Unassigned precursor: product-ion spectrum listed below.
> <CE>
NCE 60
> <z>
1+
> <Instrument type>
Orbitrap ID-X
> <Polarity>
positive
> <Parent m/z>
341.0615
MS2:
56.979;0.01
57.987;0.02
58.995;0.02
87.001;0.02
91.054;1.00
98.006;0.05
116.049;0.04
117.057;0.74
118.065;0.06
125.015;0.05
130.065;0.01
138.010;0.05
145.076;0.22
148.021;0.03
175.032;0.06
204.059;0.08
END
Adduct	[M+H]+
Formula	C17H13ClN4S
Smiles	Clc1ccc(C2=CSc3nnc(Cc4ccccc4)n3N2)cc1
Name	3-benzyl-6-(4-chlorophenyl)-5H-[1,2,4]triazolo[3,4-b][1,3,4]thiadiazine
